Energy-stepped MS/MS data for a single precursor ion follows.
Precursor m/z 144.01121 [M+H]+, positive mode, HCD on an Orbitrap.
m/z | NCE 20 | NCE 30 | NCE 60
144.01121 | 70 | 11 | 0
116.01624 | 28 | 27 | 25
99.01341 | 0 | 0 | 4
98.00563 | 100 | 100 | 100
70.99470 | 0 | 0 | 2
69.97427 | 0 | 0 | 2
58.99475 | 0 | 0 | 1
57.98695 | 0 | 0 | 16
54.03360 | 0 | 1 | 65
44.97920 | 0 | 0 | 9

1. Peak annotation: 116.01624 C4H6NOS+, 98.00563 C4H4NS+
2. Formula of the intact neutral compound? C5H5NO2S
3. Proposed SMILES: O=C(O)Cc1nccs1
